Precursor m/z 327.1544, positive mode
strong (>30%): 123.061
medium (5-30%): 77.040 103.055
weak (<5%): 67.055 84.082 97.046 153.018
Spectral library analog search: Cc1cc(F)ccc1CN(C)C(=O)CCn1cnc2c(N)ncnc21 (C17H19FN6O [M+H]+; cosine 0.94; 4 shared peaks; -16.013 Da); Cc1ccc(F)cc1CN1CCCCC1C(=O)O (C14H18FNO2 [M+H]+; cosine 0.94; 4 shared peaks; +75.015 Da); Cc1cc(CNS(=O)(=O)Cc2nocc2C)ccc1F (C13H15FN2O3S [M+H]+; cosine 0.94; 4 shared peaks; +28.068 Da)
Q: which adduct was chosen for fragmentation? [M+H]+
Elemental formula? C16H23FN2O2S
Structure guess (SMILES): COC1CCC(NC(=O)NCc2ccc(F)cc2CSC)C1
Instrument: Bruker timsTOF Pro 2
CE: 60 eV
CCS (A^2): 173.7
